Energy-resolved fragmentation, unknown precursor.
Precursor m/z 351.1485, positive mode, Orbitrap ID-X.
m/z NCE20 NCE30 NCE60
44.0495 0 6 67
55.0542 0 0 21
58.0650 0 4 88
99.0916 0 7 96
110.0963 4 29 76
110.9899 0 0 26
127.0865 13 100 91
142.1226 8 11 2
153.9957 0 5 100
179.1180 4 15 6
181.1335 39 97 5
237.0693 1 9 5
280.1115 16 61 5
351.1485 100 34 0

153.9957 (C6H4NO2S+) becomes the base peak at high energy, while 351.1485 (C16H23N4O3S+) holds that role at low energy.
ADDUCT	[M+H]+
FORMULA	C16H22N4O3S
SMILES	C1CC(N2CCC(NC(=O)c3ccc(C(N)=O)s3)CC2)C(=O)N1C
